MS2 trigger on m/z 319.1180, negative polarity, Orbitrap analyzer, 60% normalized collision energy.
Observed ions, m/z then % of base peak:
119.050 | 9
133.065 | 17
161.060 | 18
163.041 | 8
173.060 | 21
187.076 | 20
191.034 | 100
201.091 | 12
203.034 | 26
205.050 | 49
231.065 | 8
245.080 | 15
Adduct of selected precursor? [M-H]-. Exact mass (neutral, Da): 320.1260. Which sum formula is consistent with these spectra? C17H20O6. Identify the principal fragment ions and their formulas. 205.050 C11H9O4-, 191.034 C10H7O4-, 187.076 C12H11O2-, 173.060 C11H9O2-, 161.060 C10H9O2-. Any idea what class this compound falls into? Isocoumarans / Isobenzofuranones. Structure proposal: c1(OC)c(C)c2c(c(O)c1CC=C(C)CCC(=O)O)C(=O)OC2. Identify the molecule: mycophenolic acid.
